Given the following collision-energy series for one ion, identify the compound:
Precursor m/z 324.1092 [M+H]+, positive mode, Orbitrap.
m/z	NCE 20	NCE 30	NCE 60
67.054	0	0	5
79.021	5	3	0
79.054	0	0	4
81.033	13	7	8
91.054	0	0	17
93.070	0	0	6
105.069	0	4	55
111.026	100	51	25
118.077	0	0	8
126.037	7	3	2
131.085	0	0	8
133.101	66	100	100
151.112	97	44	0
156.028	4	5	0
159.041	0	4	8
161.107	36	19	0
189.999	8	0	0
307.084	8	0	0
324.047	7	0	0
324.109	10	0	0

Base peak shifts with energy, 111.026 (C6H7S+) first, then 133.101 (C10H13+) at the top of the ramp.
fragments	133.101 C10H13+; 111.026 C6H7S+
formula	C16H21NO2S2
smiles	Cc1cc(C)c(C)c(S(=O)(=O)NCCc2ccsc2)c1C
